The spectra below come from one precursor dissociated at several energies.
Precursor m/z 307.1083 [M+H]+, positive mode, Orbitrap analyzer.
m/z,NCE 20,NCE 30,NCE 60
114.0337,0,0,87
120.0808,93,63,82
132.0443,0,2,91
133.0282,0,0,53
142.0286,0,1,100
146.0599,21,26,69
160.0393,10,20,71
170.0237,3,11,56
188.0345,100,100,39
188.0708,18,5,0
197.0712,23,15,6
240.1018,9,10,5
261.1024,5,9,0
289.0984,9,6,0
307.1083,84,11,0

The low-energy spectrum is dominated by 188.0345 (C10H6NO3+), the high-energy spectrum by 142.0286 (C9H4NO+).
Question: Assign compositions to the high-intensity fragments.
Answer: 240.1018 C15H14NO2+; 197.0712 C12H9N2O+; 188.0708 C11H10NO2+; 188.0345 C10H6NO3+; 170.0237 C10H4NO2+; 160.0393 C9H6NO2+; 146.0599 C9H8NO+; 142.0286 C9H4NO+
Question: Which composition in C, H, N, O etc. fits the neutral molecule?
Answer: C18H14N2O3
Question: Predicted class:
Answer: Hydroxycinnamic acids and derivatives
Question: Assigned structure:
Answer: N#CC(=Cc1ccc(O)c(O)c1)C(=O)N1CCc2ccccc21
Question: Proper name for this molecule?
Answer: Tyrphostin AG 528
